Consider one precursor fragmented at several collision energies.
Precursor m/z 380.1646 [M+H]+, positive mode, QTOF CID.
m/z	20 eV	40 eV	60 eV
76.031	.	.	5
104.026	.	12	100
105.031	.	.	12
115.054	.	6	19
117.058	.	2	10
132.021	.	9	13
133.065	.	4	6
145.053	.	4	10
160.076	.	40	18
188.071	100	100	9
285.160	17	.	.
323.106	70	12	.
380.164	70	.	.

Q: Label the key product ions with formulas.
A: 323.106 C15H19N2O4S+; 285.160 C17H21N2O2+; 188.071 C11H10NO2+; 160.076 C10H10NO+; 145.053 C9H7NO+
Q: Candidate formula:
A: C18H25N3O4S
Q: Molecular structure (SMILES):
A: C1(NC(=O)c2ccc(C(=O)NC3CC3)cc2)CCCCC1NS(C)(=O)=O
